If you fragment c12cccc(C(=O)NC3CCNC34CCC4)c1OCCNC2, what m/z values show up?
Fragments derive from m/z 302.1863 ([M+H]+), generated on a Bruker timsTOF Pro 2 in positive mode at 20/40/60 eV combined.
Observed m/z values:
- LARGE (> 30 %): 133.0290 [C8H5O2+] 176.0709 [C10H10NO2+] 302.1870 [C17H24N3O2+]
- MEDIUM (5–30 %): 77.0391 [C6H5+] 105.0341 [C7H5O+] 110.0973 [C7H12N+]
- SMALL (≤ 5 %): 146.0603 [C9H8NO+]
